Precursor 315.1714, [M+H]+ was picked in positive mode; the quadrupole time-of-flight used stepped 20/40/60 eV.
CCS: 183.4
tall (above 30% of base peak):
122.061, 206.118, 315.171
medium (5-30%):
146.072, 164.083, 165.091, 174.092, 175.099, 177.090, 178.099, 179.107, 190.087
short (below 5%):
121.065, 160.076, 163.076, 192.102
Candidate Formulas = C18H22N2O3 (+3.4 ppm), C11H19FN8O2 (+8.4 ppm), C18H25ClF2 (+9.0 ppm), C8H26N8OS2 (-9.5 ppm); 36 CHNOPSFCl formulas within 10 ppm
Formula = C18H22N2O3
Fragments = 206.118 C12H16NO2+, 179.107 C11H15O2+, 178.099 C11H14O2+, 175.099 C11H13NO+, 174.092 C11H12NO+, 165.091 C10H13O2+, 164.083 C10H12O2+, 122.061 C7H8NO+
Smiles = COc1cc2c(cc1OC)CN(Cc1ncc(C3CC3)o1)CC2
